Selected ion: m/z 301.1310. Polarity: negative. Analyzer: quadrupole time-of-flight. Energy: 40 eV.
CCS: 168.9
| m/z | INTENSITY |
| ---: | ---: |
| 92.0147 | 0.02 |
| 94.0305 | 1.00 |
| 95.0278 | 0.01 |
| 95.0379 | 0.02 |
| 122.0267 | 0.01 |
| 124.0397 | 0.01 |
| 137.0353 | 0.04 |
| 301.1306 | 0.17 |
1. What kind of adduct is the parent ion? [M-H]-
2. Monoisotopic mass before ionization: 302.1379
3. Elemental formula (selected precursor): C15H17N4O3-
4. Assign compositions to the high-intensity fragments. 137.0353 C6H5N2O2-; 94.0305 C5H4NO-
5. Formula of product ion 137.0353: C6H5N2O2-
6. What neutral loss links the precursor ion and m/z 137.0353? C9H12N2O
7. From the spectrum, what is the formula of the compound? C15H18N4O3
8. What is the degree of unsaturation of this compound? 9
9. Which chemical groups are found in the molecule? amide, pyridine, pyrazole
10. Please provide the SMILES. Cn1cc(C2OCCC2CNC(=O)c2cccnc2O)cn1
